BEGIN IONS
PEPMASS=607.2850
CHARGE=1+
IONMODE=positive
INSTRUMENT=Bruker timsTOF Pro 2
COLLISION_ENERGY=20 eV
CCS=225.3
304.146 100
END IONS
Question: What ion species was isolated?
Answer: [2M+H]+
Question: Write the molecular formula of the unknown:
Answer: C16H18FN3O2
